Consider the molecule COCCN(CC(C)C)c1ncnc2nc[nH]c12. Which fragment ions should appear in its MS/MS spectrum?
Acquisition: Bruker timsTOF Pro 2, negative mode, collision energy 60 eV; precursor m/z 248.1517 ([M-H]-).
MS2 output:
90.0101 148
92.0262 127
107.0360 32
117.0211 999
119.0365 136
132.0306 33
133.0397 85
134.0445 54
144.0313 317
146.0473 126
158.0472 794
160.0614 33
Collision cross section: 160.6
